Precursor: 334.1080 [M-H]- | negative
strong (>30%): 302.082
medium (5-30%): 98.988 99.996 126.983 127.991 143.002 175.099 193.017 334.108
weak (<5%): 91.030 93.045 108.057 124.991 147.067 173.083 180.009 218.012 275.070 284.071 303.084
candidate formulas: C15H18ClN5O2 (+1.1 ppm), C11H19FN5O4P (-1.8 ppm), C11H16F3N7S (+3.8 ppm), C10H18ClF4N5O (+5.0 ppm), C9H20ClF2N5O4 (-5.7 ppm); 68 CHNOPSFCl formulas within 10 ppm
formula: C15H18ClN5O2
precursor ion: C15H17ClN5O2-
smiles: COC1CC(c2nnc3n2CCC3)N(C(=O)c2cc(Cl)c[nH]2)C1
name: 4-chloro-2-[(2S,4R)-4-methoxy-2-{5H,6H,7H-pyrrolo[2,1-c][1,2,4]triazol-3-yl}pyrrolidine-1-carbonyl]-1H-pyrrole
instrument: Bruker timsTOF Pro 2
collision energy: 40 eV
ccs: 179.2
